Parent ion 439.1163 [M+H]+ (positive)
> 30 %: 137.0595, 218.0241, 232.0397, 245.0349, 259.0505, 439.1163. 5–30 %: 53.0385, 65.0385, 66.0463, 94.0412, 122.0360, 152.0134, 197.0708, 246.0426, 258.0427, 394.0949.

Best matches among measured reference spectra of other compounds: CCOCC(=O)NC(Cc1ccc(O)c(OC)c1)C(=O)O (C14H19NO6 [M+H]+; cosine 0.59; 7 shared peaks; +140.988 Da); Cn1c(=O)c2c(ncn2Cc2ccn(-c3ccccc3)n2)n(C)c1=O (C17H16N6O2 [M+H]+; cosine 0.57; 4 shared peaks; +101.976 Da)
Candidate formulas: C22H19ClN4O4 (-1.0 ppm), C16H20ClN8O3P (+1.3 ppm), C23H20ClFN4S (+2.1 ppm), C14H25F3N2O6S2 (-3.6 ppm), C18H26ClF2N2O2PS (-4.3 ppm); 143 CHNOPSFCl formulas within 5 ppm
Formula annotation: C22H19ClN4O4
Product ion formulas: 394.0949 C21H17ClN3O3+, 258.0427 C13H9ClN3O+, 137.0595 C8H9O2+
What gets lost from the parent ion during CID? CH3NO (formamide (or NH3 + CO)) to 394.0949
Give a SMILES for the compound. COc1cc(CNc2ccc(Cl)c(-c3nc4ncccc4o3)c2)ccc1OCC(N)=O
Instrument: Orbitrap ID-X, MSn scans merged into one pseudo-MS2
Which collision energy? stepped or merged NCE 15/20/40/45/60
